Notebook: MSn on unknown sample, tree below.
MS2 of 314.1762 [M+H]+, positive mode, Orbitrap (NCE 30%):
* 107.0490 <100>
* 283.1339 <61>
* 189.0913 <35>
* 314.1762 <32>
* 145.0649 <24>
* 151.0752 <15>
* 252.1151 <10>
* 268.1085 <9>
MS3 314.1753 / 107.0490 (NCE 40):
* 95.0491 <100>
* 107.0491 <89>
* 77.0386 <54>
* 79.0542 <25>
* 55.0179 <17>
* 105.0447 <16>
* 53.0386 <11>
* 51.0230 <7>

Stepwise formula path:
C19H24NO3+, minus C12H17NO2 gives C7H7O+
{"formula": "C19H23NO3", "class": "Isoquinolines and derivatives / Benzylisoquinolines", "smiles": "COc1cc2c(cc1OC)C(Cc1ccc(O)cc1)N(C)CC2", "name": "Armepavine"}
